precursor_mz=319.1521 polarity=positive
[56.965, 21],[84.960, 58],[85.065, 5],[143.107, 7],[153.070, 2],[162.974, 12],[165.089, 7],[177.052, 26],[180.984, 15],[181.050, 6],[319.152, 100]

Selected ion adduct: [M+Na]+
What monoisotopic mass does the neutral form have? 296.1624
Formula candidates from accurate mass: C12H20F4N4 (+1.6 ppm), C16H24O5 (+1.7 ppm), C14H26F2O2S (+2.4 ppm); 10 CHNOPSFCl formulas within 5 ppm
What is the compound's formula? C16H24O5
Double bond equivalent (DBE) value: 5
What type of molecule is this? Organic oxygen compounds > Organooxygen compounds > Alcohols and polyols
From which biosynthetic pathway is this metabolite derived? Terpenoids; Meroterpenoids; Miscellaneous meroterpenoids
Which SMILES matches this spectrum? COC1C(=O)CCC2(CO2)C1(O)C1(C)OC1CC=C(C)C
Substance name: Ovalicin
What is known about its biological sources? Pseudallescheria boydii
Instrument: Orbitrap ID-X, MSn scans merged into one pseudo-MS2
Collision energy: NCE 20/30/40/60 merged
